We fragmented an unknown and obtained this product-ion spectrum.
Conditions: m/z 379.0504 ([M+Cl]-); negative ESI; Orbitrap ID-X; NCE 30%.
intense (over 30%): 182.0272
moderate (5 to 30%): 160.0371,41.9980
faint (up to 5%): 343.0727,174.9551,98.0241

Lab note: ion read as [M+Cl]-, so M = 379.0504 - 34.9694 = 344.0810 Da.
Taking C15H15F3N2O2S from the 58 candidates at 5 ppm (+1.1 ppm error, RDBE 8).
Product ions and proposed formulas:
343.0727 C15H14F3N2O2S-, loss of hydrogen chloride (ClH)
182.0272 C8H8NO2S-, loss of C7H7ClF3N
41.9980 CNO-, loss of C14H15ClF3NOS; cyanate
The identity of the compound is CC(O)(CNC(=O)Nc1cccc(C(F)(F)F)c1)c1cccs1, formula C15H15F3N2O2S.
